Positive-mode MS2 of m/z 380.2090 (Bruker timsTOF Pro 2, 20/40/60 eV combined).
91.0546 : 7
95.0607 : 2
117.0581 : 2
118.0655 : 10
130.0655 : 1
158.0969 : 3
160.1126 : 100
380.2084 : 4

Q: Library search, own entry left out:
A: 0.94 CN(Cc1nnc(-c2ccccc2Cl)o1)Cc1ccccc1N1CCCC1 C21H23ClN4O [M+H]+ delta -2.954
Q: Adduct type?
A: [M+H]+
Q: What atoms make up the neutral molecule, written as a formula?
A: C21H25N5O2
Q: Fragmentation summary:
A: 160.1126 C11H14N+; 118.0655 C8H8N+; 91.0546 C7H7+
Q: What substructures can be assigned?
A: amide; aniline nitrogen; benzene ring; pyrrolidine; pyrazole
Q: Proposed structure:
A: Cc1cnn(Cc2cc(C(=O)N(C)Cc3ccccc3N3CCCC3)no2)c1
